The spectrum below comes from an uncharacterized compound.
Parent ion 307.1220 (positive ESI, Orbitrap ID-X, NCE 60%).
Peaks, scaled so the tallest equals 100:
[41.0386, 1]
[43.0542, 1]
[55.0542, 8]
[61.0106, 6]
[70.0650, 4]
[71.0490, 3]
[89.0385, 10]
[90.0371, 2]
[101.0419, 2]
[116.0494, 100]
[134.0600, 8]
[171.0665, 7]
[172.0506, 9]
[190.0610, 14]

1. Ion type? [M+H]+
2. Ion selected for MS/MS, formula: C14H19N4O2S+
3. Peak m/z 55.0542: C4H7+
4. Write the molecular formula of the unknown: C14H18N4O2S
5. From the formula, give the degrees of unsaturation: 8
6. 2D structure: CSCCC(CO)NC(=O)c1cc(-c2ccccn2)n[nH]1
7. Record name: N-)1-hydroxy-4-(methylsulfanyl)butan-2-yl(-3-(pyridin-2-yl)-1H-pyrazole-5-carboxamide
